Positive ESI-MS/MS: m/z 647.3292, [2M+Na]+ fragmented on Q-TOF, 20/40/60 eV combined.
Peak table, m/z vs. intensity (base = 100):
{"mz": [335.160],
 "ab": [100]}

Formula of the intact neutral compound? C16H20N6O.
